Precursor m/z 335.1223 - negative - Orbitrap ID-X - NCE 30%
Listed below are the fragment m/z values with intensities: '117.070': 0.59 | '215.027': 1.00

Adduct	[M-H]-
Neutral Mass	336.1296
Formula	C20H20N2OS
Smiles	C(NC(=O)C(CC)c1ccccc1)c1ccnc(-c2cccs2)c1
